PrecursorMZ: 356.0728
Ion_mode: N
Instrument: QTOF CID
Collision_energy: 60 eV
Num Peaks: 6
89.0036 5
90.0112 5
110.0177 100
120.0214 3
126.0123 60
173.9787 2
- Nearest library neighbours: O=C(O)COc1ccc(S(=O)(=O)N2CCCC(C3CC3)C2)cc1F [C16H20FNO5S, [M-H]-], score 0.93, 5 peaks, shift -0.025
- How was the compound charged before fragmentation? [M-H]-
- Write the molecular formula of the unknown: C14H16FN3O5S
- Exercise: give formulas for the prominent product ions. 126.0123 C4H4N3S-, 89.0036 C6HO-
- What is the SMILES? CCN(c1cnn(C)c1)S(=O)(=O)c1ccc(OCC(=O)O)c(F)c1
